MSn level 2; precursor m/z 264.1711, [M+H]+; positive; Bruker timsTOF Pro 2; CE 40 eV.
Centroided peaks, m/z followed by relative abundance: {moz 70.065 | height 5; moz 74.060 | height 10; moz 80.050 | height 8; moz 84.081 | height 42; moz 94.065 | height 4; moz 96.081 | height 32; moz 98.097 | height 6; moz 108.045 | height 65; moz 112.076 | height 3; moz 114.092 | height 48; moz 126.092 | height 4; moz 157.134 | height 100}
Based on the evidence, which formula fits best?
C14H21N3O2
Compound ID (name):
3-methyl-2-{6-methyl-octahydro-2H-pyrido[4,3-b][1,4]oxazine-4-carbonyl}-1H-pyrrole
Molecular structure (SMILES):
Cc1cc[nH]c1C(=O)N1CCOC2CCN(C)CC21
